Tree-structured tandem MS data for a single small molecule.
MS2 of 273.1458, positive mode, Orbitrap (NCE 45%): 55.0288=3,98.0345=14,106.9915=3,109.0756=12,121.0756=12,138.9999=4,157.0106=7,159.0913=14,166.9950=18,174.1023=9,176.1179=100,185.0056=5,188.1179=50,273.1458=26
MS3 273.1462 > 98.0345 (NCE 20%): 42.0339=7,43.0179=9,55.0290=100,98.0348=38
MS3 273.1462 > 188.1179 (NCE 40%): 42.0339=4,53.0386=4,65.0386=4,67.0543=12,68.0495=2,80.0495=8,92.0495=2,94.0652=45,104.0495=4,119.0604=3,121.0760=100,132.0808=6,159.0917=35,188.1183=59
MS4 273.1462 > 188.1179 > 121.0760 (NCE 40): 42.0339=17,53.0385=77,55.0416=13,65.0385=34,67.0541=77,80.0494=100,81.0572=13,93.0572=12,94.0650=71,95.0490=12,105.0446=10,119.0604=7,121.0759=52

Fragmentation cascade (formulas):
C13H17N6O+ -(C10H13N3)-> C3H4N3O+
C13H17N6O+ -(C2H3N3O)-> C11H14N3+ -(C4H5N)-> C7H9N2+
{"adduct": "[M+H]+", "formula": "C13H16N6O", "smiles": "O=c1[nH]nc(CNc2nc(C3CC3)nc3c2CCC3)[nH]1"}
